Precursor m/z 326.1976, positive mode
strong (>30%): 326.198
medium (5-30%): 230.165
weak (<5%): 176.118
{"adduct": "[M+H]+", "formula": "C18H23N5O", "precursor_ion": "C18H24N5O+", "fragments": "230.165 C14H20N3+", "smiles": "c1cnc(OCC2CCN(c3cc(C4CCC4)ncn3)CC2)cn1", "instrument": "Orbitrap ID-X", "collision_energy": "20% (normalized)"}
